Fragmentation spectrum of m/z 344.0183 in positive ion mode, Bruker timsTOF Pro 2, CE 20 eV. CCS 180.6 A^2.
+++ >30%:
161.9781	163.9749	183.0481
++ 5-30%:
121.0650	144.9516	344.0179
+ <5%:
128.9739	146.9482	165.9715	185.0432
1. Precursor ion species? [M+H]+
2. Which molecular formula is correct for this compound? C14H14ClNO3S2
3. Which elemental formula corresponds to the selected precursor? C14H15ClNO3S2+
4. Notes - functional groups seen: amide; sulfone; benzene ring; thiophene; aryl chloride
5. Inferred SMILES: Clc1ccsc1C(=O)NC(C)c1ccc(S(C)(=O)=O)cc1
